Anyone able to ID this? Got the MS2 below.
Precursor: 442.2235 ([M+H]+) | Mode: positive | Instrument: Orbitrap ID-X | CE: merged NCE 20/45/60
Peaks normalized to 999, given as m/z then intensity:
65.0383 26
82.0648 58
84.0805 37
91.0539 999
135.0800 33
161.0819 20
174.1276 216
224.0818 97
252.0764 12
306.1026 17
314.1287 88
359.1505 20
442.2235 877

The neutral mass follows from [M+H]+ as 442.2235 - 1.0073 = 441.2162 Da.
Accurate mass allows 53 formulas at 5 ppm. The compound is C26H27N5O2 (-0.6 ppm, 16 rings plus double bonds).
Can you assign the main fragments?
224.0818 C13H10N3O+, loss of C13H18N2O
174.1276 C12H16N+, loss of C14H12N4O2
91.0539 C7H7+, loss of C19H21N5O2; benzyl/tropylium
84.0805 C5H10N+, loss of C21H18N4O2; tetrahydropyridinium (piperidine type)
82.0648 C5H8N+, loss of C21H20N4O2
Portions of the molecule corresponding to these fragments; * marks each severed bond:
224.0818 *Cn1c(=O)n(-c2ccccc2)c2ncccc21
174.1276 *C1CCN(Cc2ccccc2)CC1
91.0539 *Cc1ccccc1
84.0805 *C1CCN(*)CC1
The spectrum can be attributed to N-(1-BENZYLPIPERIDIN-4-YL)-2-{2-OXO-3-PHENYL-1H,2H,3H-IMIDAZO[4,5-B]PYRIDIN-1-YL}ACETAMIDE, C26H27N5O2, O=C(Cn1c(=O)n(-c2ccccc2)c2ncccc21)NC1CCN(Cc2ccccc2)CC1.
